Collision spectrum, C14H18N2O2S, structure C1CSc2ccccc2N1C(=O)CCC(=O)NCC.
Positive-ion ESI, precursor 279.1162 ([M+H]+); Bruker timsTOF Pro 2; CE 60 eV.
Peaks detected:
big peaks (above 30% of base peak): [150.001	136.022	100.076	124.022]
mid-size peaks (5-30%): [100.041	128.072	132.082	117.059	106.029	82.030	78.035	109.011	109.014	105.070	136.035]
